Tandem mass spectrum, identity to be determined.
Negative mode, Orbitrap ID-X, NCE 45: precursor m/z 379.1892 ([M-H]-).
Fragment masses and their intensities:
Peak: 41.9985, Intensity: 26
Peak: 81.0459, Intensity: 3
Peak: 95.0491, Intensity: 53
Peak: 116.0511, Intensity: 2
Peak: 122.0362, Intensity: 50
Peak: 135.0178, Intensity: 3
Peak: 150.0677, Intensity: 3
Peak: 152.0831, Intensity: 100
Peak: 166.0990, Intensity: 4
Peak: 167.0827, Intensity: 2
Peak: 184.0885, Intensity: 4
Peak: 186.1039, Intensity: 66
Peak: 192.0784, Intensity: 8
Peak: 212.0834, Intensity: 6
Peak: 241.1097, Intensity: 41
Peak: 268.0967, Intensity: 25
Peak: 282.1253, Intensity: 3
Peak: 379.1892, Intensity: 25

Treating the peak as [M-H]- leaves a neutral of 379.1892 + 1.0073 = 380.1965 Da.
Candidates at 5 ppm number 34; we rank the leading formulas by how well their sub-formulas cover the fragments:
C20H24N6O2 +1.1 ppm, 99%
C17H25FN6O3 -1.9 ppm, 93%
C18H29N4O3P -3.3 ppm, 93%
C15H25ClN10 +3.3 ppm, 91%
Note: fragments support C20H24N6O2 best. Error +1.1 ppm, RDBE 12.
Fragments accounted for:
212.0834 C12H10N3O-, loss of C8H13N3O
192.0784 C9H10N3O2-, loss of C11H13N3
186.1039 C11H12N3-, loss of C9H11N3O2
152.0831 C7H10N3O-, loss of C13H13N3O
122.0362 C5H4N3O-, loss of C15H19N3O
95.0491 C4H5N3-, loss of C16H18N3O2
41.9985 CNO-, loss of C19H23N5O; cyanate
Note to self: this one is c1(NC(=O)Cn2nc3n(c2=O)CCCCC3)cc(C)nn1Cc1ccccc1, C20H24N6O2.
